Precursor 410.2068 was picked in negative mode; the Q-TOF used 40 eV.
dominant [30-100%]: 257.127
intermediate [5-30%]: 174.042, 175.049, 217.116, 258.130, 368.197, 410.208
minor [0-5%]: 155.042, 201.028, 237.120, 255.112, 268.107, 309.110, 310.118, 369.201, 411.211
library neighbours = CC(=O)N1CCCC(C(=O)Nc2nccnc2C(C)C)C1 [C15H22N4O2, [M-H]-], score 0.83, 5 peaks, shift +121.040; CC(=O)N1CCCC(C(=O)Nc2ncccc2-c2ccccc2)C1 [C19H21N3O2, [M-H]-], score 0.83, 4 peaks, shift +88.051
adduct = [M-H]-
formula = C21H28F3N3O2
fragments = 368.197 C19H25F3N3O-; 310.118 C15H15F3N3O-; 268.107 C13H13F3N3-; 257.127 C13H16F3N2-; 237.120 C13H15F2N2-; 201.028 C8H4F3N2O-; 175.049 C7H6F3N2-; 174.042 C7H5F3N2-
name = 1-acetyl-N-[2-(cyclohexylamino)-5-(trifluoromethyl)phenyl]piperidine-4-carboxamide
smiles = CC(=O)N1CCC(C(=O)Nc2cc(C(F)(F)F)ccc2NC2CCCCC2)CC1
